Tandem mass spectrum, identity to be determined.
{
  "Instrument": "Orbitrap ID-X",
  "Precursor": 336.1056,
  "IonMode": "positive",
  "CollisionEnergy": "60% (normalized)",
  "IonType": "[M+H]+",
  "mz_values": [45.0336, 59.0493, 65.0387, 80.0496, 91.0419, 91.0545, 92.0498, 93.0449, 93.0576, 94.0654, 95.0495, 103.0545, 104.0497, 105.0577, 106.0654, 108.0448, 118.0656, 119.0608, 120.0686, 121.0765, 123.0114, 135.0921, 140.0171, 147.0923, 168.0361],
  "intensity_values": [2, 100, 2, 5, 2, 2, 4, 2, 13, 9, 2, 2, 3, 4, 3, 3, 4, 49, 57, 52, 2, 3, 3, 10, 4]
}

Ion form [M+H]+; neutral M computed as 336.1056 - 1.0073 = 335.0983.
Taking C12H21N3O4S2 from the 36 candidates at 5 ppm (+2.9 ppm error, RDBE 4).
Peak-by-peak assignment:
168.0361 C7H8N2OS+, loss of C5H14NO3S
94.0654 C6H8N+, loss of C6H14N2O4S2
93.0576 C6H7N+, loss of C6H15N2O4S2
92.0498 C6H6N+, loss of C6H16N2O4S2
59.0493 C3H7O+, loss of C9H15N3O3S2
Fragmentation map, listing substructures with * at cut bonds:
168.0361 *Nc1ccc(S(*)(=O)=NC)cc1
94.0654 *Nc1ccc(*)cc1
93.0576 *Nc1ccc(*)cc1
92.0498 *Nc1ccc(*)cc1
Output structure CN=S(=O)(c1ccc(NS(=O)(=O)CCOC)cc1)N(C)C, formula C12H21N3O4S2.
Some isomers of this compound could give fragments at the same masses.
